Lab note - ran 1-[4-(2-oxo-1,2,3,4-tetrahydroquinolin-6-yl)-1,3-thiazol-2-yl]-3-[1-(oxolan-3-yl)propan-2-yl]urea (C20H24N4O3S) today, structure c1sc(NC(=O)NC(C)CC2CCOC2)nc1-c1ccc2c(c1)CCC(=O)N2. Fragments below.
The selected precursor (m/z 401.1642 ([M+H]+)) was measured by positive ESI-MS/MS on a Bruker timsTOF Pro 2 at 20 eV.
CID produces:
272.049:999[C13H10N3O2S+] 130.123:836[C7H16NO+] 246.070:197[C12H12N3OS+] 401.164:126[C20H25N4O3S+] 274.047:63
Collision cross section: 203.0
